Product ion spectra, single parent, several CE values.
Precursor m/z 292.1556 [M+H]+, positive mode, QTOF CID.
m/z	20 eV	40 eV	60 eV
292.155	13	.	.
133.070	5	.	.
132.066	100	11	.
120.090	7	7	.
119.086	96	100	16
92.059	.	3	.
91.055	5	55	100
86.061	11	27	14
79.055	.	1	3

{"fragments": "132.066 C5H10NO3+, 119.086 C9H11+, 86.061 C4H8NO+", "formula": "C16H21NO4", "smiles": "CC(C)(CC(=O)N1CCOCC1C(=O)O)c1ccccc1", "name": "4-(3-methyl-3-phenylbutanoyl)morpholine-3-carboxylic acid"}
